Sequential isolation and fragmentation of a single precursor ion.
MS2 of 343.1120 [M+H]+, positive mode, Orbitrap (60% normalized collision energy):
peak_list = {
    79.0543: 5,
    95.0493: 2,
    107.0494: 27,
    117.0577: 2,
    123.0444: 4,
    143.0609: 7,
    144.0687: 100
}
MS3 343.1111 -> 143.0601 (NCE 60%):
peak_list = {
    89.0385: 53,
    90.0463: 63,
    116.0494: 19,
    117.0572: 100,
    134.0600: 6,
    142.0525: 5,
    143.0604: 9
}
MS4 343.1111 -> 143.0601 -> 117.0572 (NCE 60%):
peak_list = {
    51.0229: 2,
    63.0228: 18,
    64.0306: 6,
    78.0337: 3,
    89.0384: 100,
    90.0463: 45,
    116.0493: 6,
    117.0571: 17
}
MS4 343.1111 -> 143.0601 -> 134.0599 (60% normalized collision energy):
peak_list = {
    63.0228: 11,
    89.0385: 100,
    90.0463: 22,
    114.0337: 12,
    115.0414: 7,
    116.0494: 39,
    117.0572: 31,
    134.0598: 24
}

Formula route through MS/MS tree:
C18H19N2O3S+ -(C9H12O3S)-> C9H7N2+ -(CN)-> C8H7N+
- Top-ranked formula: C18H18N2O3S
- Canonical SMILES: CCOc1cc(C)ccc1S(=O)(=O)Nc1cccc2cccnc12
